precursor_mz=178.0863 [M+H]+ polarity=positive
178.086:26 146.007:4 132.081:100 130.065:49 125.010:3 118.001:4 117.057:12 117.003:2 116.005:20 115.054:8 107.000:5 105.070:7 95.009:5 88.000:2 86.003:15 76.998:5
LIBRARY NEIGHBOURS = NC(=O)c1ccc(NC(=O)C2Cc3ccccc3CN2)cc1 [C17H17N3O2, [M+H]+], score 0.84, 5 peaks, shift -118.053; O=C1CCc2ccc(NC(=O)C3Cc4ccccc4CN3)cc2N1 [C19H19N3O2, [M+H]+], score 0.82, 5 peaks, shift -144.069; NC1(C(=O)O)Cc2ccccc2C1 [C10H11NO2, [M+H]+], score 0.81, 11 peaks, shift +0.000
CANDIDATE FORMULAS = C10H11NO2 (+0.3 ppm)
FORMULA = C10H11NO2
PRECURSOR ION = C10H12NO2+
FRAGMENTS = 132.081 C9H10N+, 130.065 C9H8N+, 117.057 C8H7N+
RDBE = 6
SMILES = O=C(O)C1Cc2ccccc2CN1
NAME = (1)-1,2,3,4-Tetrahydroisoquinoline-3-carboxylic acid
INSTRUMENT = Orbitrap ID-X
COLLISION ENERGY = stepped or merged NCE 20/30/60
